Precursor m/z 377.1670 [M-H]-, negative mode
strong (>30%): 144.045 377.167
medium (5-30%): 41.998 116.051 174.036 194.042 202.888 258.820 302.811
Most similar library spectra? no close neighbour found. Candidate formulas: C18H24ClFN6 (+2.1 ppm), C20H24F2N2O3 (-3.2 ppm), C12H25F3N4O6 (+4.4 ppm); 37 CHNOPSFCl formulas within 5 ppm. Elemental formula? C20H24F2N2O3. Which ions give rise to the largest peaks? 194.042 C10H6F2NO-, 174.036 C10H5FNO-, 144.045 C9H6NO-, 116.051 C8H6N-, 41.998 CNO-. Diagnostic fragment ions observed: 41.998 = cyanate. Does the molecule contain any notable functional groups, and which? amide; alcohol; benzene ring; pyridine. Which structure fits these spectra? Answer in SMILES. CC(C)(O)C1CCC(NC(=O)c2cnc3cc(OC(F)F)ccc3c2)CC1. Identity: HPGDS inhibitor 2. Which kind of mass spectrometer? Orbitrap ID-X, MSn scans merged into one pseudo-MS2. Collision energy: stepped or merged NCE 20/30/40/60.
